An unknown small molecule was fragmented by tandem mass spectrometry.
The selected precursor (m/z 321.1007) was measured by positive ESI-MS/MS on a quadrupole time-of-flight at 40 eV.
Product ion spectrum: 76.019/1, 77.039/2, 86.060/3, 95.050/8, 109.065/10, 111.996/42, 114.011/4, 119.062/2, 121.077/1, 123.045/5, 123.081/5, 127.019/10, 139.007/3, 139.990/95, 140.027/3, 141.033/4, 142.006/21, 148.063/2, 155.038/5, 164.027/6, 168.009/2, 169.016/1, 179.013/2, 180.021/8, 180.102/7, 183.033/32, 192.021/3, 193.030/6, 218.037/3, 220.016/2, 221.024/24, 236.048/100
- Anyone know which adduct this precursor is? [M+H]+
- Molecular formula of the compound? C16H17ClN2O3
- Proposed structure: CCc1ccc(C2COCCN2C(=O)c2cncc(Cl)c2)o1
